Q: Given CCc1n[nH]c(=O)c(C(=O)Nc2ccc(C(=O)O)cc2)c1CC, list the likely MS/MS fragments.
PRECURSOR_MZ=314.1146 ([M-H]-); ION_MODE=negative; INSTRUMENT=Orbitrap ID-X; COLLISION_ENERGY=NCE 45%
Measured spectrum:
(41.9981 6) [CNO-] (92.0500 100) [C6H6N-] (118.0293 6) [C7H4NO-] (123.0558 3) [C6H7N2O-]
(136.0398 72) [C7H6NO2-] (149.0714 8) [C8H9N2O-] (151.0870 37) [C8H11N2O-] (162.0190 10) [C8H4NO3-]
